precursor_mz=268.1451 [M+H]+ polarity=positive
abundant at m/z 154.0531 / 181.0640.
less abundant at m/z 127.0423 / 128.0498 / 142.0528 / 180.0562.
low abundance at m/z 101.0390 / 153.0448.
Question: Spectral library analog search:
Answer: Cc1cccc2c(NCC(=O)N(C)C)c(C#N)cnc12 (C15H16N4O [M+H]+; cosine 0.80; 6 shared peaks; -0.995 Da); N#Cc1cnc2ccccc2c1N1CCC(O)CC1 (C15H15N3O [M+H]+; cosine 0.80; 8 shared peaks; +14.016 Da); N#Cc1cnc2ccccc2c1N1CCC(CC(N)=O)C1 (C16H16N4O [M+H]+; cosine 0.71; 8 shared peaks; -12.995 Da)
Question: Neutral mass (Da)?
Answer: 267.1372
Question: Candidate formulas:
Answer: C8H19ClFN7 (+1.4 ppm), C13H18FN3O2 (-1.8 ppm), C16H17N3O (+2.5 ppm), C15H22ClNO (-4.4 ppm), C8H21N5O3S (+4.9 ppm); 11 CHNOPSFCl formulas within 10 ppm
Question: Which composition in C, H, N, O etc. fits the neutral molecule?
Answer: C16H17N3O
Question: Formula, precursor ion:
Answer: C16H18N3O+
Question: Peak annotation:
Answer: 180.0562 C11H6N3+, 154.0531 C10H6N2+, 142.0528 C9H6N2+, 128.0498 C9H6N+, 127.0423 C9H5N+
Question: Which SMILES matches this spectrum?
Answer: COC1CCN(c2c(C#N)cnc3ccccc23)CC1
Question: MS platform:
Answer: Bruker timsTOF Pro 2
Question: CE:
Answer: 60 eV
Question: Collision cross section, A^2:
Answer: 162.6
